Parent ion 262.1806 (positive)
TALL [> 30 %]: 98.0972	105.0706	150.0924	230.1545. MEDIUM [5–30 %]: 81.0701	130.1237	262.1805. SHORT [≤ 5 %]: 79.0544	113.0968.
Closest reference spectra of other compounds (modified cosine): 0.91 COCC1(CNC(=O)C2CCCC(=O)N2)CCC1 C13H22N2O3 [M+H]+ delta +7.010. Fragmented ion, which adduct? [M+H]+. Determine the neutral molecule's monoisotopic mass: 261.1729. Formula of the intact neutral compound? C16H23NO2. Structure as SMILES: COC1CCCCC1NC(=O)C(C)c1ccccc1. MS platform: Bruker timsTOF Pro 2. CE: 20 eV. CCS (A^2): 159.7.
